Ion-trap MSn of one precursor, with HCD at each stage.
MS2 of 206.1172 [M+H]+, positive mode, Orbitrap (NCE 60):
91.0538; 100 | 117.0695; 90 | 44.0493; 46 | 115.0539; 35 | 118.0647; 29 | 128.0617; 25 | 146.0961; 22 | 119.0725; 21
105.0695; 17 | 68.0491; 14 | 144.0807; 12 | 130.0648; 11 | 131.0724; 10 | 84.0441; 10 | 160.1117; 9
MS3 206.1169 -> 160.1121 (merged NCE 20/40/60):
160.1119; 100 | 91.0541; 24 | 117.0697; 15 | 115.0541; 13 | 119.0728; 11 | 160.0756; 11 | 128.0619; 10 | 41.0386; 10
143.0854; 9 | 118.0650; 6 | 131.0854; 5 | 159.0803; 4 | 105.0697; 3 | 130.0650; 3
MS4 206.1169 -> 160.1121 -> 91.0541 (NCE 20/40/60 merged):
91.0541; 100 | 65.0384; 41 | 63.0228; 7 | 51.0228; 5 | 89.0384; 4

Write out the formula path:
C12H16NO2+ -(CH2O2)-> C11H14N+ -(C4H7N)-> C7H7+
1. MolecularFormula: C12H15NO2
2. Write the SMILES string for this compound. c1ccc(C2CNCC(C(=O)O)C2)cc1
